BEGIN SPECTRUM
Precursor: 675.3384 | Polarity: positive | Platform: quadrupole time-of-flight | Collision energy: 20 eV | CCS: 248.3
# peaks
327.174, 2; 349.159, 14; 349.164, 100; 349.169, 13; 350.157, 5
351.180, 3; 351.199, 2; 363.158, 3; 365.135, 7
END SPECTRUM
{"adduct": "[2M+Na]+", "formula": "C18H22N4O2", "precursor_ion": "C36H44N8NaO4+"}
